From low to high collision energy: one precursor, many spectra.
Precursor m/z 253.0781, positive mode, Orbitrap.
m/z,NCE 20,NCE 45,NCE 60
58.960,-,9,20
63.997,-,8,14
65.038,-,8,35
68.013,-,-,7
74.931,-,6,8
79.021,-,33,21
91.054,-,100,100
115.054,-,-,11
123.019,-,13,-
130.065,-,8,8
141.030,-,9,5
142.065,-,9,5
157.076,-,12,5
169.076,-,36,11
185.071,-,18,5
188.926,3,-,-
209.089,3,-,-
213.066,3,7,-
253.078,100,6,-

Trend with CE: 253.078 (C12H11F2N2O2+) dominant early, 91.054 (C7H7+) dominant late.
Selected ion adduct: [M+H]+. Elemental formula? C12H10F2N2O2. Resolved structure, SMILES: Cc1ccccc1-n1ncc(C(=O)O)c1C(F)F.
